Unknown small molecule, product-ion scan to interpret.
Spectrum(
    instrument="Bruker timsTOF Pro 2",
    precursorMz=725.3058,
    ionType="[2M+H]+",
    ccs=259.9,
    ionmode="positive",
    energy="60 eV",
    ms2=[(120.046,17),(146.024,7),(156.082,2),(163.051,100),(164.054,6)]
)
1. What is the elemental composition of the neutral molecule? C19H18N6O2
2. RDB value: 14
3. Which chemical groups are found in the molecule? amide; urea; benzene ring
4. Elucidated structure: NC(=O)Nc1ccc(C(=O)N2CC(n3cc(-c4ccccc4)nn3)C2)cc1
